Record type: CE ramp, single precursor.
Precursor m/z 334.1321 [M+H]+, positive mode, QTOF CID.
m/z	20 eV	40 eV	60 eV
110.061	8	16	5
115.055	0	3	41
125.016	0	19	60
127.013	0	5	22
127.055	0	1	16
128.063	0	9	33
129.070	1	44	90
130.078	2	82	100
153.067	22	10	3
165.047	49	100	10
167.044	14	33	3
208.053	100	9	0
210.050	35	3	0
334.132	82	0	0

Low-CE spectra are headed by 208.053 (C11H11ClNO+); high-CE spectra are headed by 130.078 (C10H10+).
- What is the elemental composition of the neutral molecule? C17H20ClN3O2
- SMILES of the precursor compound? c1c(Cl)cccc1C1CCCN1C(=O)NCc1cc(CC)no1
